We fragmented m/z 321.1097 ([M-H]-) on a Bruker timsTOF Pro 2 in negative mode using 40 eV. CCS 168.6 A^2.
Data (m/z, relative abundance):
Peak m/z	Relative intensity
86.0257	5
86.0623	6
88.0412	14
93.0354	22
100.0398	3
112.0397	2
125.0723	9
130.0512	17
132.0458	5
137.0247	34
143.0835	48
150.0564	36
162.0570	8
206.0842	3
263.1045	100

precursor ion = C15H17N2O6-
formula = C15H18N2O6
rdbe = 8
groups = carboxylic acid, amide, benzene ring, morpholine
smiles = C1CN(C(=O)c2ccc(OCC(=O)O)cc2)CC(C(=O)NC)O1
